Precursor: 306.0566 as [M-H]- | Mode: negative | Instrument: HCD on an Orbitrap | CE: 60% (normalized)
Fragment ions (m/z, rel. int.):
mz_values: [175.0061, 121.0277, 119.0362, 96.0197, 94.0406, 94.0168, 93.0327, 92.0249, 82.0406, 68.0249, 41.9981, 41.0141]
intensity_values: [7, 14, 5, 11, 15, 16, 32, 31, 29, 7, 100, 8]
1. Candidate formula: C13H11ClFN5O
2. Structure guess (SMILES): Fc1cccc(Cl)c1Cc1noc(CCc2ncn[nH]2)n1
